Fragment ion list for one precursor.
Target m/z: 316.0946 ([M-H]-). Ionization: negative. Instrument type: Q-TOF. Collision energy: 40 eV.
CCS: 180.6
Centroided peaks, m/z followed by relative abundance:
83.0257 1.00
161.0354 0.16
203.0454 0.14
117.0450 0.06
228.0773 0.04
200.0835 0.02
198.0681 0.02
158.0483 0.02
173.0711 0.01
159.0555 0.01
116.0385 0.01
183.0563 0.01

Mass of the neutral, [M-H]- basis: 316.0946 + 1.0073 = 317.1019 Da
Exam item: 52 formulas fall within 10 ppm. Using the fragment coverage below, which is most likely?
C15H15N3O5 +2.2 ppm, 100%
C13H20NO6P -3.0 ppm, 100%
C10H16ClN7O3 +4.9 ppm, 100%
C9H16N7O4P +5.5 ppm, 100%
C13H12FN7O2 -5.6 ppm, 100%
Equal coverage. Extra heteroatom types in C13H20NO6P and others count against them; C15H15N3O5 stands (+2.2 ppm, RDBE 10).
Assigned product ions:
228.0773 C12H10N3O2-, loss of C3H4O3
117.0450 C7H5N2-, loss of C8H9NO5
83.0257 C3H3N2O-, loss of C12H11NO4
Structural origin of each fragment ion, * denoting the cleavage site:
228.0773 *CCN(*)C(=O)c1cccc(-c2noc(C)n2)c1
83.0257 *c1noc(C)n1
Pretty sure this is c1ccc(-c2noc(C)n2)cc1C(=O)N1CCOCC1C(=O)O - formula checks out as C15H15N3O5.
